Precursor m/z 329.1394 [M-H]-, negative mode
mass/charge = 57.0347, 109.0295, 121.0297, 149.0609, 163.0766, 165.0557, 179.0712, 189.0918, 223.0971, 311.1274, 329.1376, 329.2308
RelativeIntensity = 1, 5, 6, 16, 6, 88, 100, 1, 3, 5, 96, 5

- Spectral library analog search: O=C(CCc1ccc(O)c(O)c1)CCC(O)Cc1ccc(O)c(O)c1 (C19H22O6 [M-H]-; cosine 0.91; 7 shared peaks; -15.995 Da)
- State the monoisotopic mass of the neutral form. 330.1467
- Which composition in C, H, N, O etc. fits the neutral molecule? C19H22O5
- Which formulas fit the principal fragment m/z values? 179.0712 C10H11O3-; 165.0557 C9H9O3-; 163.0766 C10H11O2-; 149.0609 C9H9O2-; 121.0297 C7H5O2-
- Classification: Phenylpropanoids and polyketides > Diarylheptanoids > Linear diarylheptanoids
- Elucidated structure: c1(CCC(O)CC(=O)CCc2ccc(O)cc2)ccc(O)c(O)c1
- Name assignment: (5S)-7-(3,4-dihydroxyphenyl)-5-hydroxy-1-(4-hydroxyphenyl)heptan-3-one
- Taxa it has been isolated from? Curcuma kwangsiensis, Alnus japonica
- Which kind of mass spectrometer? Orbitrap ID-X
- Energy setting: 20% (normalized)
